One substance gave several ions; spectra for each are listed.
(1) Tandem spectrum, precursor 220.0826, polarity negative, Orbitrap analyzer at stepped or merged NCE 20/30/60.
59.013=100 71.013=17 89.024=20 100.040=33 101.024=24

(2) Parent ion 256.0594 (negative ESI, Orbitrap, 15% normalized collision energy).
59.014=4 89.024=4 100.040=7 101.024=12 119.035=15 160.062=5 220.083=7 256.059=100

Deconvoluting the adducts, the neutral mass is 221.0899 from 220.0826 as [M-H]-; 221.0900 from 256.0594 as [M+Cl]-.
formula: C8H15NO6
fragments: from the [M+Cl]- precursor, 220.083 C8H14NO6-, 160.062 C6H10NO4-, 119.035 C4H7O4-, 101.024 C4H5O3-, 100.040 C4H6NO2-
class: Organic oxygen compounds > Organooxygen compounds
np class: Carbohydrates; Aminosugars and aminoglycosides; Aminosugars
smiles: CC(=O)NC(C=O)C(O)C(O)C(O)CO
